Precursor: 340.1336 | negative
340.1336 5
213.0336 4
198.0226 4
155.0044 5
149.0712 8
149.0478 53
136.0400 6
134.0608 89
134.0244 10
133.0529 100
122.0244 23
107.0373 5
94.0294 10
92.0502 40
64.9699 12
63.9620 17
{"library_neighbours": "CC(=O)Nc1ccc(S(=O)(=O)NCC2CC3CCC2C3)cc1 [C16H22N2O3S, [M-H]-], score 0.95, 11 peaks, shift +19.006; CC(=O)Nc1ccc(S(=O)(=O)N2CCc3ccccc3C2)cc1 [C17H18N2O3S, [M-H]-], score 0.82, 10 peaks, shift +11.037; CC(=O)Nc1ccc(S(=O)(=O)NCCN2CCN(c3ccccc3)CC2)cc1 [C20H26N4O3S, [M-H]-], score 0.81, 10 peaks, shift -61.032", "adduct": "[M-H]-", "neutral_mass": "341.1409", "candidate_formulas": "C15H23N3O4S (-0.1 ppm), C13H17F2N7O2 (-0.9 ppm), C13H25FNO6P (+1.5 ppm), C8H20F5N7S (-3.6 ppm), C13H28NO5PS (-5.0 ppm); 28 CHNOPSFCl formulas within 5 ppm", "formula": "C15H23N3O4S", "fragments": "134.0608 C8H8NO-; 133.0529 C8H7NO-; 92.0502 C6H6N-", "rdbe": "6", "smiles": "CC(=O)Nc1ccc(S(=O)(=O)NCCCN2CCOCC2)cc1", "instrument": "Orbitrap ID-X", "collision_energy": "NCE 60"}
